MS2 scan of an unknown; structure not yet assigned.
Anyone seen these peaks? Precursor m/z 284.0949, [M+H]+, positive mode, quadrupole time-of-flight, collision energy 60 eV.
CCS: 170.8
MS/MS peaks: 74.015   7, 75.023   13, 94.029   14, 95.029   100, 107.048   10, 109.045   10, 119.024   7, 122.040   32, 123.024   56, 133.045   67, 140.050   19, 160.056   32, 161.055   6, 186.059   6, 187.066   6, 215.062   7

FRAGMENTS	215.062 C12H8FN2O+; 123.024 C7H4FO+; 122.040 C7H5FN+; 119.024 C6H3N2O+; 109.045 C7H6F+; 107.048 C7H7O+; 95.029 C6H4F+; 75.023 C6H3+
FORMULA	C14H10FN5O
GROUPS	amide, benzene ring, pyridine, aryl fluoride
SMILES	O=C(Nc1ccc(-n2cncn2)nc1)c1ccc(F)cc1
